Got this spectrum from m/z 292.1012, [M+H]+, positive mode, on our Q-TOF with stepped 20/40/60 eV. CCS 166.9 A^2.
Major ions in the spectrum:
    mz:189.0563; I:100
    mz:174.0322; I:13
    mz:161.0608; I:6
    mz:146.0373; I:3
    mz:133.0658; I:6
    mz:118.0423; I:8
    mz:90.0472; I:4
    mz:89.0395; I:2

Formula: C15H17NO3S
Smiles: COc1ccc2oc(C)c(C(=O)N3CCSCC3)c2c1
Name: 4-(5-methoxy-2-methyl-1-benzofuran-3-carbonyl)thiomorpholine
